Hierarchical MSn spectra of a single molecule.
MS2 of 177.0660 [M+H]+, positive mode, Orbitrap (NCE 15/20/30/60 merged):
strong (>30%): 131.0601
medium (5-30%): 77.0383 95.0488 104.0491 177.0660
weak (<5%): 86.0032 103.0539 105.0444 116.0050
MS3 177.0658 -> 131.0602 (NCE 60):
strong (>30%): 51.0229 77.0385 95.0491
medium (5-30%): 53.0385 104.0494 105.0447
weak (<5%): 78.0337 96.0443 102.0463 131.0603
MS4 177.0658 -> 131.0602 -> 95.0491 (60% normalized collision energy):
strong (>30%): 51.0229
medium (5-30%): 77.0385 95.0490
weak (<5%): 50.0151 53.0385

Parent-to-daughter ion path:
C9H9N2O2+ -(CH2O2)-> C8H7N2+
Q: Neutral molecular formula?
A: C9H8N2O2
Q: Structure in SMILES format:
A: O=C(O)Cc1[nH]nc2ccccc12
Q: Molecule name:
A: 2-(1H-indazol-3-yl)acetic acid
